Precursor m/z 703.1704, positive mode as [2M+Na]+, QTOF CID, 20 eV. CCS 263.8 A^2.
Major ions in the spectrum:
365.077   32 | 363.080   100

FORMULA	C15H15ClF2N4O
